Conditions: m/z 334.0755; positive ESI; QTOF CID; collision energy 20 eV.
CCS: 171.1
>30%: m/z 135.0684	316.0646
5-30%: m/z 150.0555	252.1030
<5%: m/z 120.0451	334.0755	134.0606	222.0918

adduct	[M+H]+
neutral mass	333.0671
candidate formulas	C16H15NO5S (+3.4 ppm), C14H12FN5O2S (-4.1 ppm), C10H13F5N3O2P (+5.0 ppm), C13H19NO5S2 (-6.7 ppm); 76 CHNOPSFCl formulas within 10 ppm
formula	C16H15NO5S
fragments	316.0646 C16H14NO4S+; 135.0684 C8H9NO+
name	2-(3,4-dihydro-2H-1,4-benzoxazine-4-sulfonyl)-5-methylbenzoic acid
smiles	C(=O)(O)c1cc(C)ccc1S(=O)(=O)N1CCOc2ccccc21
